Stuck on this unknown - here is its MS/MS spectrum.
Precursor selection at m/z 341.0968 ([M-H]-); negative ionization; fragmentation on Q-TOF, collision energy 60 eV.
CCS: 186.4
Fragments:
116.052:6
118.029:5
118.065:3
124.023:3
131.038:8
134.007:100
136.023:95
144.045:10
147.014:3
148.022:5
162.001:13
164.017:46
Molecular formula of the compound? C18H18N2O3S. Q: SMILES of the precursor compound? O=C(CN1C(=O)CSc2ccccc21)Nc1ccc(CCO)cc1.
